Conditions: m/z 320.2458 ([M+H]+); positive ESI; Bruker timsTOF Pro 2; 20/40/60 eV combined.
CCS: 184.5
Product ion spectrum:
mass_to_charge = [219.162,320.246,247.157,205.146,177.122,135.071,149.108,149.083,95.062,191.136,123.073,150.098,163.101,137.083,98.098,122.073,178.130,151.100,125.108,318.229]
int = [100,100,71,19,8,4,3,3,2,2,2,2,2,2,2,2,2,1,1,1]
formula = C17H29N5O
smiles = C1CC(C)CN(c2cc(N(C)CC(=O)N(CC)CC)ncn2)C1
name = N,N-diethyl-2-{methyl[6-(3-methylpiperidin-1-yl)pyrimidin-4-yl]amino}acetamide
